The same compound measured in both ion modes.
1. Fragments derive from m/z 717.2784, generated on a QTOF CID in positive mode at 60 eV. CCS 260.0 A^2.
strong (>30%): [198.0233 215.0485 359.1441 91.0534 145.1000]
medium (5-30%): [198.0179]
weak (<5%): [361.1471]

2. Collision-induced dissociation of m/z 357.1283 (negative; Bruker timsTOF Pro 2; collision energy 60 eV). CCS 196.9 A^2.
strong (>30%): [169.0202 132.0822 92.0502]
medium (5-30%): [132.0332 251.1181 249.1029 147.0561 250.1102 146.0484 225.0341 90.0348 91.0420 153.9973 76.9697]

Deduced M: 358.1356 from 717.2784 as [2M+H]+, 358.1356 from 357.1283 as [M-H]-.
- Which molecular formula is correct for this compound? C19H22N2O3S
- What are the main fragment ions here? from the [M-H]- precursor, 251.1181 C16H15N2O-; 169.0202 C7H7NO2S-; 132.0822 C9H10N-; 132.0332 C7H4N2O-; 92.0502 C6H6N-
- Deduced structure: CS(=O)(=O)Nc1ccc(C(=O)NCC2(c3ccccc3)CCC2)cc1
